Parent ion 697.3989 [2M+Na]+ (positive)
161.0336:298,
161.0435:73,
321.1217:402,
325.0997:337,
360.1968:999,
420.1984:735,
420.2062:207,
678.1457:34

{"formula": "C19H28FNO3", "precursor_ion": "C38H56F2N2NaO6+", "instrument": "Bruker timsTOF Pro 2", "collision_energy": "60 eV", "ccs": "253.9"}
